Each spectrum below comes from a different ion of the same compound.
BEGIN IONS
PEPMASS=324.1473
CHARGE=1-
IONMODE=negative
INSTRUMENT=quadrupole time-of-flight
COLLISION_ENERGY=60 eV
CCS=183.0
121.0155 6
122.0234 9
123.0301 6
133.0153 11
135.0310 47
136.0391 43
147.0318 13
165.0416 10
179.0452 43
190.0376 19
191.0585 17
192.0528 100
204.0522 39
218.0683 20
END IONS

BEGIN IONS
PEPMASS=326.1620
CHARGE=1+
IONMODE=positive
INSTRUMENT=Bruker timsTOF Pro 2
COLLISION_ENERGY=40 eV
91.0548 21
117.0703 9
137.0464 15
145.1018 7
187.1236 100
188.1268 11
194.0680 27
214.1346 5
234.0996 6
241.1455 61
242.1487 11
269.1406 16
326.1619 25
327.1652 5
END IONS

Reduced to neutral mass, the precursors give 325.1546 from 324.1473 as [M-H]-, 325.1547 from 326.1620 as [M+H]+.
Molecular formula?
C17H19N5O2
Product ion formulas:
from the [M-H]- precursor, 218.0683 C9H8N5O2-, 204.0522 C8H6N5O2-, 192.0528 C7H6N5O2-, 179.0452 C6H5N5O2-, 135.0310 C5H3N4O-
Which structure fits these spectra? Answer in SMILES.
Cn1c(=O)[nH]c2nc(N3CCCC(c4ccccc4)C3)[nH]c2c1=O
